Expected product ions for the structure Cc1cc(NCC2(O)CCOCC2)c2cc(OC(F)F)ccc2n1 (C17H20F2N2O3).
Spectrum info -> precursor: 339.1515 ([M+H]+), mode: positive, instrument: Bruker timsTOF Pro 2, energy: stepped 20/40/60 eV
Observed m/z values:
m/z Intensity assignment
158.085 0.11
193.145 0.14
225.085 0.13 C11H11F2N2O+
237.084 0.14 C12H11F2N2O+
291.131 0.12 C16H17F2N2O+
293.110 0.11 C15H15F2N2O2+
321.141 0.24 C17H19F2N2O2+
339.152 1.00 C17H21F2N2O3+
Ion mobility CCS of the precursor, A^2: 179.2
